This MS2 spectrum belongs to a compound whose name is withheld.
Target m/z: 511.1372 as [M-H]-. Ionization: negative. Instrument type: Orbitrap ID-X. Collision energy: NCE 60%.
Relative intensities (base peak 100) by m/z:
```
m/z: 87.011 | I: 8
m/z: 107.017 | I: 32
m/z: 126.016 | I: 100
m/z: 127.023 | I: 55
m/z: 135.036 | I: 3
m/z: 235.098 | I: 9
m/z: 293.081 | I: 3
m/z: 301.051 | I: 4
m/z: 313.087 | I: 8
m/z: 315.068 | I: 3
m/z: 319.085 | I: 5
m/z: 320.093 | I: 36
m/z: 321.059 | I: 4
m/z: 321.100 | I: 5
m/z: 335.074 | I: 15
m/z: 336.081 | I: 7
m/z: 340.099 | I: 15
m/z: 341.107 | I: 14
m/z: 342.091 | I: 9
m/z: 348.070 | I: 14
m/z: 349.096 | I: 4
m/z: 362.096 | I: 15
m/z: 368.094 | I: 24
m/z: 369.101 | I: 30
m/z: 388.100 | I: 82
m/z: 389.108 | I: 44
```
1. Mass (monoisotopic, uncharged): 512.1442
2. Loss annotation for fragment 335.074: C3H13FN2O3S
3. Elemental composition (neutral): C24H22F2N6O3S
4. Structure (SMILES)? CCN(C)S(=O)(=O)Nc1ccc(F)c(C(=O)c2c[nH]c3ncc(-c4cnc(C5CC5)nc4)cc23)c1F
